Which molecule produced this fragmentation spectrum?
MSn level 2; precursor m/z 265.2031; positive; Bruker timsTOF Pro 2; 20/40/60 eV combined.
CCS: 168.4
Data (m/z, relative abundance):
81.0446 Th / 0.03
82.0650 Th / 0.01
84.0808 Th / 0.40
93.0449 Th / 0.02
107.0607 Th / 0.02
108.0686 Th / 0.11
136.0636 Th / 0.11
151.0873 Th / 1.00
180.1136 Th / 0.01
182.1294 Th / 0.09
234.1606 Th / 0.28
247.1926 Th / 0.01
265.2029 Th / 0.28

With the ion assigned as [M+H]+, the free molecule has mass 265.2031 - 1.0073 = 264.1958.
How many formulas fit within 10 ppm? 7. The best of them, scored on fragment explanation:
C11H25FN4O2 -1.3 ppm, 19%
C14H24N4O +3.1 ppm, 100%
C7H21FN10 +8.9 ppm, 25%
m/z 151.0873 fits C8H11N2O+ from C14H24N4O but has no sub-formula in C7H21FN10.
Top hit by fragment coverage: C14H24N4O [+3.1 ppm, RDBE 5]
Product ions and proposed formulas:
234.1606 C13H20N3O+, loss of methylamine (CH5N)
182.1294 C9H16N3O+, loss of C5H9N
151.0873 C8H11N2O+, loss of C6H14N2
136.0636 C7H8N2O+, loss of C7H17N2
108.0686 C6H8N2+, loss of C8H17N2O
84.0808 C5H10N+, loss of C9H15N3O; tetrahydropyridinium (piperidine type)
Identified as N-methyl-1-[1-methyl-5-(propan-2-yl)-1H-pyrazole-3-carbonyl]piperidin-3-amine (C14H24N4O); SMILES: CNC1CCCN(C(=O)c2cc(C(C)C)n(C)n2)C1
